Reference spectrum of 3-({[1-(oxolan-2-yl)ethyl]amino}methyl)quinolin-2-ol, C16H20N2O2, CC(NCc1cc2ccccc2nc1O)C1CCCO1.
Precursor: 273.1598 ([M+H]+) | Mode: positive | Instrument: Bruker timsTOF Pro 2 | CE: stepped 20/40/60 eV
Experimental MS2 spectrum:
peak(77.0385, 6)
peak(103.0545, 14)
peak(115.0546, 8)
peak(128.0499, 7)
peak(130.0654, 58)
peak(158.0605, 100)
peak(273.1602, 33)
